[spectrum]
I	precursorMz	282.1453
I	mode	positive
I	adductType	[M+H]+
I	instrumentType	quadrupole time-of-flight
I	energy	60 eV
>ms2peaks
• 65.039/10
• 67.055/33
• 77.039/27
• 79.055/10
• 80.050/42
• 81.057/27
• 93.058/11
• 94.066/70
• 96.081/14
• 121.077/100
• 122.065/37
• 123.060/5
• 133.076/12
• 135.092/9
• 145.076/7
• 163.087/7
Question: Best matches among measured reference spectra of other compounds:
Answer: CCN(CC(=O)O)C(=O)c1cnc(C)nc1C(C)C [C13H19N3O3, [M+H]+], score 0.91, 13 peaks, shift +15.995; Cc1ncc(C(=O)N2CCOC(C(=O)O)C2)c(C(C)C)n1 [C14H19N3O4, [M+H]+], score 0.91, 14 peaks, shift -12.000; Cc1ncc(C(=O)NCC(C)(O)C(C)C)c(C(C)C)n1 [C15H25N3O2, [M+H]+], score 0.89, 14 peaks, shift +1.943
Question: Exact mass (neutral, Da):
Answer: 281.1376
Question: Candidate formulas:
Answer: C13H25ClFNS (0.0 ppm), C13H19N3O4 (+1.7 ppm), C11H21F2N3OS (+2.4 ppm), C16H18F3N (-4.0 ppm); 16 CHNOPSFCl formulas within 10 ppm
Question: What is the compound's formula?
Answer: C13H19N3O4
Question: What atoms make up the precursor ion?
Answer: C13H20N3O4+
Question: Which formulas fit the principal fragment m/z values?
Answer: 163.087 C9H11N2O+, 145.076 C9H9N2+, 135.092 C8H11N2+, 133.076 C8H9N2+, 121.077 C7H9N2+
Question: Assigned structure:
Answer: Cc1ncc(C(=O)NCC(C)(O)C(=O)O)c(C(C)C)n1
